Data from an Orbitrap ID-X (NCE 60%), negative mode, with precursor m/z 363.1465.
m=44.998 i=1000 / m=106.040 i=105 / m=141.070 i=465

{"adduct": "[M+HCOO]-", "candidate_formulas": "C19H18N4O (+0.7 ppm), C11H22N6O3S (+2.8 ppm), C8H21ClF2N8O (-3.8 ppm), C18H22O5 (+4.9 ppm); 20 CHNOPSFCl formulas within 5 ppm", "formula": "C19H18N4O", "fragments": "141.070 C11H9-, 106.040 C5H4N3-", "groups": "amide; benzene ring; imidazole; pyrazole", "smiles": "O=C(Cc1cccc2ccccc12)NCCn1ccn2nccc12"}
